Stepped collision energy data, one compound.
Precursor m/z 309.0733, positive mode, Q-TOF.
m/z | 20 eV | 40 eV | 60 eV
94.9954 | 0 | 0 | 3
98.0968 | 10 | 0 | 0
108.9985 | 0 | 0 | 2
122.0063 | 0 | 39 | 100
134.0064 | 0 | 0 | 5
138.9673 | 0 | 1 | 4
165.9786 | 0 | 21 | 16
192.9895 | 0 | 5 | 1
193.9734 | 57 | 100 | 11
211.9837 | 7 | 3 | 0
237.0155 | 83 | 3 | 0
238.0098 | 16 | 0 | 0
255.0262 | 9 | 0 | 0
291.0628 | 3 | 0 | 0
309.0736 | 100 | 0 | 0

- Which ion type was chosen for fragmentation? [M+H]+
- Main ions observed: 237.0155 C10H9N2OS2+; 193.9734 C8H4NOS2+; 165.9786 C7H4NS2+
- Identify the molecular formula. C14H16N2O2S2
- SMILES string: CCC1CN(C(=O)c2csc(-c3cccs3)n2)CCO1
